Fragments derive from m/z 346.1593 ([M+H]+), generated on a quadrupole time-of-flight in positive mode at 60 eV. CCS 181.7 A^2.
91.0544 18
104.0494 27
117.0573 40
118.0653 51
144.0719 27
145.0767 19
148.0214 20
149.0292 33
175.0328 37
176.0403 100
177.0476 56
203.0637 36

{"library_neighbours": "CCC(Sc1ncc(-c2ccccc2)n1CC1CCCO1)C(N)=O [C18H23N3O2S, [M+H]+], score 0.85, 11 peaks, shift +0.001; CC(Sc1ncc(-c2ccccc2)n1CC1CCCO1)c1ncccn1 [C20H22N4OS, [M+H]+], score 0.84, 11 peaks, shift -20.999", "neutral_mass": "345.1511", "candidate_formulas": "C14H26ClF2NO4 (+0.5 ppm), C18H23N3O2S (+2.7 ppm), C12H28ClN3O4S (+9.0 ppm), C15H25Cl2N5 (+9.6 ppm); 59 CHNOPSFCl formulas within 10 ppm", "formula": "C18H23N3O2S", "fragments": "203.0637 C11H11N2S+; 177.0476 C9H9N2S+; 176.0403 C9H8N2S+; 175.0328 C9H7N2S+; 145.0767 C9H9N2+", "groups": "amide; thioether; benzene ring; imidazole", "smiles": "CNC(=O)C(C)Sc1ncc(-c2ccccc2)n1CC1CCCO1", "name": "N-methyl-2-({1-[(oxolan-2-yl)methyl]-5-phenyl-1H-imidazol-2-yl}sulfanyl)propanamide"}
